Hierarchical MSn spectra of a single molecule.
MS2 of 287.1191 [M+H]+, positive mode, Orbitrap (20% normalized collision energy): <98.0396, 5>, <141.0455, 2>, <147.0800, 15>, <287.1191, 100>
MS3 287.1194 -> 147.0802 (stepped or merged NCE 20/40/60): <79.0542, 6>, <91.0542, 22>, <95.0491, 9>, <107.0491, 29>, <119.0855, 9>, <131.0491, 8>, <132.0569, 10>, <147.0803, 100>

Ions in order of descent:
C16H16FN2O2+ -(C6H5FN2O)-> C10H11O+
Q: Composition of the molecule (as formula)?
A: C16H15FN2O2
Q: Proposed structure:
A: c1cccc2c1CCC(NC(=O)c1ccncc1F)CO2
